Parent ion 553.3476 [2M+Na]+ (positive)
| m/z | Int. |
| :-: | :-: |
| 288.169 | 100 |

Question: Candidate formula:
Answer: C14H23N3O2
Question: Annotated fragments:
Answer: 288.169 C14H23N3NaO2+
Question: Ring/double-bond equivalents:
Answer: 5
Question: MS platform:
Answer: Bruker timsTOF Pro 2
Question: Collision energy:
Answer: 20 eV
Question: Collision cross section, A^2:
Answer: 240.8
